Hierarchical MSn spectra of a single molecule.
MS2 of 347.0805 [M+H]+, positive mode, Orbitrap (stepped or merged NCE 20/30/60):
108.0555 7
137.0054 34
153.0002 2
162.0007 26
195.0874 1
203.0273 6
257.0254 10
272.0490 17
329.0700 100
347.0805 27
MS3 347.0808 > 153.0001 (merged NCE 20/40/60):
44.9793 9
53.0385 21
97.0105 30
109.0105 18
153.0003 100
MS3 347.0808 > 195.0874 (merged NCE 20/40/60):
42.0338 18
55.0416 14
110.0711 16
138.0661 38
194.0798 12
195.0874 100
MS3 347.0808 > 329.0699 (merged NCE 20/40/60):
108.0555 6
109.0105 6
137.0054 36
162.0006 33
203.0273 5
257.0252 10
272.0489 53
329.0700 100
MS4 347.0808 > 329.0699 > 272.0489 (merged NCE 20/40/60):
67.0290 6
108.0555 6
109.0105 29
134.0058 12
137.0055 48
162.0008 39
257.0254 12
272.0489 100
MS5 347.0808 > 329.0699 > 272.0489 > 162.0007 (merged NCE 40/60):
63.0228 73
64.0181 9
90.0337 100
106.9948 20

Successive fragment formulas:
C15H15N4O4S+ -(C8H10N4O2)-> C7H5O2S+
C15H15N4O4S+ -(C7H4O2S)-> C8H11N4O2+
C15H15N4O4S+ -(H2O)-> C15H13N4O3S+ -(C2H3NO)-> C13H10N3O2S+
1. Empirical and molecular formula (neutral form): C15H14N4O4S
2. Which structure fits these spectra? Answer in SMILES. Cn1c(=O)c2nc(Sc3ccccc3C(=O)O)n(C)c2n(C)c1=O
3. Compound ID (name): 2-[(1,3,9-trimethyl-2,6-dioxo-2,3,6,9-tetrahydro-1H-purin-8-yl)sulfanyl]benzoic acid
